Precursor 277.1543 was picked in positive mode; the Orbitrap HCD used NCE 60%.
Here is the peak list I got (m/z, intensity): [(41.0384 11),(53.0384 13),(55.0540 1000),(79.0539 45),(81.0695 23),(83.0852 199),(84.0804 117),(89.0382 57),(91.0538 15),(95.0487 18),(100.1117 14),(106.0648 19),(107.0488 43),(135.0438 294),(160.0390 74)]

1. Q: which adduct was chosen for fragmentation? [M+H]+
2. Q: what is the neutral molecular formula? C15H20N2O3
3. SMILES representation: CC1(C)CCCN1C(=O)NCc1cccc(C(=O)O)c1
